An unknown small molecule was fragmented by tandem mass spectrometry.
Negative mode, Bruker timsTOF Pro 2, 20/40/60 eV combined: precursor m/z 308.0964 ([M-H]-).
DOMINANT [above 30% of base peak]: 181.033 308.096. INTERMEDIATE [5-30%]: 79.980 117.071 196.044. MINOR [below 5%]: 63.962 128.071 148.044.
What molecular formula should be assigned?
C15H19NO4S
What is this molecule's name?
(2S)-3-cyclopropyl-2-[(1RS,2SR)-2-phenylcyclopropanesulfonamido]propanoic acid
Any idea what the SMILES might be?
O=C(O)C(CC1CC1)NS(=O)(=O)C1CC1c1ccccc1
